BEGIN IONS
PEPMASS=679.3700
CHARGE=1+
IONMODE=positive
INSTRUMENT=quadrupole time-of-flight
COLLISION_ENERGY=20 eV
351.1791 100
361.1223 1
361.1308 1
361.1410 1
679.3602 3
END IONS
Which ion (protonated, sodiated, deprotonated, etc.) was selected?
[2M+Na]+
Neutral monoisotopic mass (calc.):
328.1899
Molecular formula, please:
C18H24N4O2
Major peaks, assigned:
351.1791 C18H24N4NaO2+
